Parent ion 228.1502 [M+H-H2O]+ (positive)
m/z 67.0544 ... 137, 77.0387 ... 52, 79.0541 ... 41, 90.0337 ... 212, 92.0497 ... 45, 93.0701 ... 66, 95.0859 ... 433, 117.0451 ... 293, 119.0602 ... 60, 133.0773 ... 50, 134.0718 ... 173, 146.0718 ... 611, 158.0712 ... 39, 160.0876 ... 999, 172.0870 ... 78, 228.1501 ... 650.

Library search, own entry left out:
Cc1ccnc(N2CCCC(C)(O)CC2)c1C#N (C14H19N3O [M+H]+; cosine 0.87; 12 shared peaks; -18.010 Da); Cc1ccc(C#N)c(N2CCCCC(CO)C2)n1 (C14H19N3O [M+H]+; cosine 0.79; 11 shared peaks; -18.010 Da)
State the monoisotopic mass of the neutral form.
245.1528
Elemental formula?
C14H19N3O
Give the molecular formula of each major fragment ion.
160.0876 C9H10N3+; 146.0718 C8H8N3+; 117.0451 C7H5N2+; 95.0859 C7H11+; 90.0337 C6H4N+
Which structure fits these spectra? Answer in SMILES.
Cc1ccc(N2CCCC(C)(O)CC2)nc1C#N
MS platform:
Bruker timsTOF Pro 2
Which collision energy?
20/40/60 eV combined
CCS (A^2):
152.7
